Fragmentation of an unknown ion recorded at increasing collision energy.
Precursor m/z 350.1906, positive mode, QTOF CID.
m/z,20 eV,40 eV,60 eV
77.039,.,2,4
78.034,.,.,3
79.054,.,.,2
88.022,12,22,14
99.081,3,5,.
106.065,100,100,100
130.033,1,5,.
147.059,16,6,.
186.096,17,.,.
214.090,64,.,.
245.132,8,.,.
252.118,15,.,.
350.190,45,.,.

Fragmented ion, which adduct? [M+H]+. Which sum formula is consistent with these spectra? C18H27N3O2S. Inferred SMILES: CN(CCc1ccncc1)C(=O)C1CSCN1C(=O)CC(C)(C)C.
